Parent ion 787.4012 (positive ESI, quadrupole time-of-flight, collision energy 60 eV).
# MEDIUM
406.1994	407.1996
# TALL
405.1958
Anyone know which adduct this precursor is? [2M+Na]+
Provide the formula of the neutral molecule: C23H27FN2O2
Precursor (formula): C46H54F2N4NaO4+
